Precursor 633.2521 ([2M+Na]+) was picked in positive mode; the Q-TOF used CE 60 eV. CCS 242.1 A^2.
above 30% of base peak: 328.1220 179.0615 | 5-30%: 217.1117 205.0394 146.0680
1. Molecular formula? C14H19N5OS
2. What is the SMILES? CCc1ncc(NC(=O)NC(C)(C)c2ncc(C)s2)cn1
